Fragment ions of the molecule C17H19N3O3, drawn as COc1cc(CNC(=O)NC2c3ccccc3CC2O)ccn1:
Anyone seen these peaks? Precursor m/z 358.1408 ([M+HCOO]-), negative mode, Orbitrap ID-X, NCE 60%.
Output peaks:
tall (> 30 %): [44.9977]
medium (5–30 %): [41.9981 130.0656]
short (≤ 5 %): [44.0137 148.0762]
